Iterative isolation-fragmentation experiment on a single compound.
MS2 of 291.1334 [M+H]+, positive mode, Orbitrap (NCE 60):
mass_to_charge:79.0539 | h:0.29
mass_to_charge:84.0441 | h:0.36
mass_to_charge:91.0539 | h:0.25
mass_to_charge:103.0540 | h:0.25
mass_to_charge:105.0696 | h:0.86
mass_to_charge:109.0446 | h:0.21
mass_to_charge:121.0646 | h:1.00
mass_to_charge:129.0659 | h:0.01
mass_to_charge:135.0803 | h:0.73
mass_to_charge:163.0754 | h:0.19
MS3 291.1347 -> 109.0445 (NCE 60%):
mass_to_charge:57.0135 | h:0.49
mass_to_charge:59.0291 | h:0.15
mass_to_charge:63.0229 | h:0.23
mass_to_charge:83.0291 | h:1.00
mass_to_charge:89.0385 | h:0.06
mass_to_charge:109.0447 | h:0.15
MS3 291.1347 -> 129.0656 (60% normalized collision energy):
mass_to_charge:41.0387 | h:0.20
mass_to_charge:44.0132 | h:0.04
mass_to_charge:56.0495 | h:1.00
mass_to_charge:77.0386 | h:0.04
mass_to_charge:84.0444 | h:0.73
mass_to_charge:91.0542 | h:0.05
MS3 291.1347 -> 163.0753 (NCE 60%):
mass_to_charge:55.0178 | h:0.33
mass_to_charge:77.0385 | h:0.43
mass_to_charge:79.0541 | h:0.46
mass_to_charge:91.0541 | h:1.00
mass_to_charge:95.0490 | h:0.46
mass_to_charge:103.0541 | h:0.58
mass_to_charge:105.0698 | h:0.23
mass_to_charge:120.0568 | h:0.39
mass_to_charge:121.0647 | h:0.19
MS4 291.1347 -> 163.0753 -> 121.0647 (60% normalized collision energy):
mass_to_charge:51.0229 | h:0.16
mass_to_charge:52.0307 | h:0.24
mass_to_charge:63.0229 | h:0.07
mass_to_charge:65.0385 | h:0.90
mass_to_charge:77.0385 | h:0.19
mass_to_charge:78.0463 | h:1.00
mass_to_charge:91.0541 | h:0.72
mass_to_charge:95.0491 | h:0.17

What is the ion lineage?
C15H19N2O4+ -(C10H10O2)-> C5H9N2O2+
C15H19N2O4+ -(C5H8N2O2)-> C10H11O2+ -(C2H2O)-> C8H9O+
Question: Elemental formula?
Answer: C15H18N2O4
Question: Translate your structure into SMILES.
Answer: COc1cccc(CCC(=O)NC2CCC(=O)NC2=O)c1
